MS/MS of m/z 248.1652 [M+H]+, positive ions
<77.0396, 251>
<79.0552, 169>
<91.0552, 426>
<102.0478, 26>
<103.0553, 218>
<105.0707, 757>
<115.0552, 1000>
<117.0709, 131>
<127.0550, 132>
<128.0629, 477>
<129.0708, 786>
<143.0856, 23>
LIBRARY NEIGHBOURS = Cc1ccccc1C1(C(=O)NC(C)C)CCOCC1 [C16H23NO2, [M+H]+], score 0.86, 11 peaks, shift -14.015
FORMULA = C15H21NO2
SMILES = Cc1ccccc1C1CCCN1CCCC(=O)O
INSTRUMENT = Bruker timsTOF Pro 2
COLLISION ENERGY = 60 eV
CCS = 154.3
